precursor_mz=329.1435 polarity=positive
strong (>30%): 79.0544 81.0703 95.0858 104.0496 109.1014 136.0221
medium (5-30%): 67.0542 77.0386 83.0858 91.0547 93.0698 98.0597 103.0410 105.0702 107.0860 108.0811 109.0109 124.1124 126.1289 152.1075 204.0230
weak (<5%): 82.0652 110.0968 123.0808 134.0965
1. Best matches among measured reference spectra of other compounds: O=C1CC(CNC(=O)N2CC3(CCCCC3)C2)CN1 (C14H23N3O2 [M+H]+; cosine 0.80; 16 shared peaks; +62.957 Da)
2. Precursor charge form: [M+H]+
3. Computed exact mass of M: 328.1358
4. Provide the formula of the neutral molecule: C17H20N4OS
5. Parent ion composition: C17H21N4OS+
6. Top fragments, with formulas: 109.1014 C8H13+; 104.0496 C7H6N+; 95.0858 C7H11+
7. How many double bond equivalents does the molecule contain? 10
8. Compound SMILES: O=C(Nc1nc(-c2ccccc2)ns1)N1CC2CCCCC2C1
9. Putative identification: N-(3-phenyl-1,2,4-thiadiazol-5-yl)-octahydro-1H-isoindole-2-carboxamide
10. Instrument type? Bruker timsTOF Pro 2
11. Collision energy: 60 eV
12. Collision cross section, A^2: 182.8
